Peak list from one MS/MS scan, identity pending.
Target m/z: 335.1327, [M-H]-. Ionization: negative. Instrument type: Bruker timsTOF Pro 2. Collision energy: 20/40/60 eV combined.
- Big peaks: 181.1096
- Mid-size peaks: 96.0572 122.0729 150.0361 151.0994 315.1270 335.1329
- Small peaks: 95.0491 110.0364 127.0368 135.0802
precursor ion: C16H17F2N4O2-
formula: C16H18F2N4O2
smiles: Fc1ccc(CC(=O)NCC2CCOC2c2nnc(C)[nH]2)c(F)c1
